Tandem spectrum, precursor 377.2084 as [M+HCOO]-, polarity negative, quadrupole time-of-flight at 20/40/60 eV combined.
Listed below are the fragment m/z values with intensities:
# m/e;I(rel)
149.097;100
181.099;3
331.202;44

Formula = C19H28N2O3
Rdbe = 7
Smiles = CC(C)(C)c1ccc(OCCCC(=O)N2CCC(C(N)=O)C2)cc1
